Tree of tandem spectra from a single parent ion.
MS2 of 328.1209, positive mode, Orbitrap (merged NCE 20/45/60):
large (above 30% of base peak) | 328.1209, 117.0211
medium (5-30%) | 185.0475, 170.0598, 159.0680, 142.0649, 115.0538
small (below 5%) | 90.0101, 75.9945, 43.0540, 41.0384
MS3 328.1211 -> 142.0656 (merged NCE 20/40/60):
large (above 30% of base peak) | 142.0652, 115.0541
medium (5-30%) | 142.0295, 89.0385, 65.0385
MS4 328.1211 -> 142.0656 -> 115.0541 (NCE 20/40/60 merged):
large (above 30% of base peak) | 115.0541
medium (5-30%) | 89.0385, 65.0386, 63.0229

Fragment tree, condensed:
C18H19ClN3O+ -(C8H11ClN2O)-> C10H8N+ -(CHN)-> C9H7+
1. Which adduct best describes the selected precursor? [M+H]+
2. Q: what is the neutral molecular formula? C18H18ClN3O
3. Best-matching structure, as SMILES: CCCc1nn(C)c(C(=O)Nc2cccc3ccccc23)c1Cl
